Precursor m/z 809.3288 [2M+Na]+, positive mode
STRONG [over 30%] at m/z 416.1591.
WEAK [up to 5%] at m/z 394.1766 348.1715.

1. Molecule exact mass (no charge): 393.1689
2. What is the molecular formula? C22H23N3O4
3. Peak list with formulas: 416.1591 C22H23N3NaO4+
4. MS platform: Bruker timsTOF Pro 2
5. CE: 40 eV
6. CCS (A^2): 277.8
